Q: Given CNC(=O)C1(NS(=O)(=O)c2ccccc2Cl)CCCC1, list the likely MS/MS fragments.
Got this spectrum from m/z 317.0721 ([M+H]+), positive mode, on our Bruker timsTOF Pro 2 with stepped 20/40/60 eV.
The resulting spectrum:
| m/z | rel. int. |
|---|---|
| 317.073 | 7 |
| 258.036 | 51 |
| 191.989 | 9 |
| 174.963 | 21 |
| 139.007 | 8 |
| 126.092 | 100 |
| 111.001 | 61 |
| 95.050 | 14 |
| 84.081 | 15 |
| 75.023 | 10 |
| 69.070 | 5 |
